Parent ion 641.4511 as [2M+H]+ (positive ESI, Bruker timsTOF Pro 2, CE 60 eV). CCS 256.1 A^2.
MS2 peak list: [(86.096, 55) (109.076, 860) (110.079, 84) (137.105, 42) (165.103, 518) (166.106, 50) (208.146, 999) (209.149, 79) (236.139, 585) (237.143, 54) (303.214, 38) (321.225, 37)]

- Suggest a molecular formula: C17H28N4O2
- SMILES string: C1CCC(NC(=O)C(C)NC(=O)C(C)Cc2c(C)n[nH]c2C)C1
